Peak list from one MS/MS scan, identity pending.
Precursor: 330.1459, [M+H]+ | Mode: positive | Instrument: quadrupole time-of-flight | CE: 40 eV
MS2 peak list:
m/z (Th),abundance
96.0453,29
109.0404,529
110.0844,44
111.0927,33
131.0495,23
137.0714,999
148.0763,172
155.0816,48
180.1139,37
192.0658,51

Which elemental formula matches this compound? C17H19N3O4. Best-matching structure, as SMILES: CCn1cc(C(=O)N2CCOc3ccccc3C2C(=O)O)c(C)n1.
